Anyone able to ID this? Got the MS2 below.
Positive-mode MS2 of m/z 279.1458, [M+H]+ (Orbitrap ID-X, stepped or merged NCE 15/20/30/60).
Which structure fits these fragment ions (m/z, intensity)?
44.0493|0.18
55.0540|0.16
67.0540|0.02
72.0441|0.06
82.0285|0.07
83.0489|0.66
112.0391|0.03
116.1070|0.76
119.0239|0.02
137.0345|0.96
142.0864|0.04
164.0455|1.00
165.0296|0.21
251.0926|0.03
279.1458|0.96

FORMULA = C13H18N4O3
SMILES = n1c(NC(=O)N(C)CC2CCOC2)cccc1C(N)=O
